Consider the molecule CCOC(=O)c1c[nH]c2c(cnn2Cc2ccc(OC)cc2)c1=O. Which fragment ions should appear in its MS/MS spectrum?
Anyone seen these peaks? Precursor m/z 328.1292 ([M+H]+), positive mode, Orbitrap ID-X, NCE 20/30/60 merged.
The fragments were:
121.0645(1.000) C8H9O+; 300.0980(0.431) C15H14N3O4+; 328.1290(0.172) C17H18N3O4+; 282.0874(0.089) C15H12N3O3+; 220.0717(0.065) C10H10N3O3+; 192.0400(0.043) C8H6N3O3+; 91.0539(0.025) C7H7+
